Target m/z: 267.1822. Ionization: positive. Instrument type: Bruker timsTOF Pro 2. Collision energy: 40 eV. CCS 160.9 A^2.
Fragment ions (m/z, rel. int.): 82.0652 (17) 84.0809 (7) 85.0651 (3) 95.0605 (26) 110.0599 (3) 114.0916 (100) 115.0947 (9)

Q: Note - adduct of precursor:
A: [M+H]+
Q: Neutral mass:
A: 266.1743
Q: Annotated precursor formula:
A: C13H23N4O2+
Q: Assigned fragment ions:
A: 114.0916 C6H12NO+; 95.0605 C5H7N2+; 82.0652 C5H8N+
Q: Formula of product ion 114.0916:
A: C6H12NO+
Q: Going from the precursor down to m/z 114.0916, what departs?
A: C7H11N3O
Q: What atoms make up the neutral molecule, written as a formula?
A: C13H22N4O2
Q: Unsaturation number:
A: 5
Q: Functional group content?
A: amide; methoxy; tertiary amine; pyrrolidine; imidazole
Q: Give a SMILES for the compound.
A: CNC(=O)C1(COC)CCCN1Cc1nc(C)c[nH]1
Q: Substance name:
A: 2-(methoxymethyl)-N-methyl-1-[(4-methyl-1H-imidazol-2-yl)methyl]pyrrolidine-2-carboxamide
